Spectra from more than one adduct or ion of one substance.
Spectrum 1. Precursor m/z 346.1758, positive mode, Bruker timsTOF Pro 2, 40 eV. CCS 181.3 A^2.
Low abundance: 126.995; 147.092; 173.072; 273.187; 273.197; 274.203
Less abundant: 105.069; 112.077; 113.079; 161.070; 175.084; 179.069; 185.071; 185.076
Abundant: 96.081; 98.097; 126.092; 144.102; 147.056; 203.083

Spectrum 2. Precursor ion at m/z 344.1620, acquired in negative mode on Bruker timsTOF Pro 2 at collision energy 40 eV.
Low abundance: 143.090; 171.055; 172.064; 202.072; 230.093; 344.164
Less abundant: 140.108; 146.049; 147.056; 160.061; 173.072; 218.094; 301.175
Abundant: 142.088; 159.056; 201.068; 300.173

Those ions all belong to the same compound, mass 345.1685 from 346.1758 as [M+H]+; 345.1693 from 344.1620 as [M-H]-.
Composition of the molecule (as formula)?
C18H23N3O4
Assigned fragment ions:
from the [M+H]+ precursor, 203.083 C11H11N2O2+, 147.056 C8H7N2O+, 144.102 C7H14NO2+, 126.092 C7H12NO+, 98.097 C6H12N+
Enter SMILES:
CC1CC(C(=O)O)CN(C(=O)CCCc2ccc3[nH]c(=O)[nH]c3c2)C1
